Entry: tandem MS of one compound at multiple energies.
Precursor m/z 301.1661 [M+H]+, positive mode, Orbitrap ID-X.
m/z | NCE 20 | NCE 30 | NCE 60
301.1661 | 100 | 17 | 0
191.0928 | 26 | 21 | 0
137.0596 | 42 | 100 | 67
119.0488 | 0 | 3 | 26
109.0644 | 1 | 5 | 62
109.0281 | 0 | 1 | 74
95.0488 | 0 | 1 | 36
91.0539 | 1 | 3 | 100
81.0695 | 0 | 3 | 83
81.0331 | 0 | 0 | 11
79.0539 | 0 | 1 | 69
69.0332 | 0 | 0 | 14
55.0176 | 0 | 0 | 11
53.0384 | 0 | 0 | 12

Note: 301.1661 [C16H21N4O2+] is the top peak at low CE, replaced by 91.0539 [C7H7+] once the energy is high.
{"fragments": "191.0928 C9H11N4O+, 137.0596 C8H9O2+, 119.0488 C8H7O+, 109.0644 C7H9O+, 95.0488 C6H7O+, 91.0539 C7H7+, 81.0695 C6H9+, 81.0331 C5H5O+", "formula": "C16H20N4O2", "smiles": "CC(C)c1ccoc1C(=O)N1CCN(c2cccnn2)CC1"}
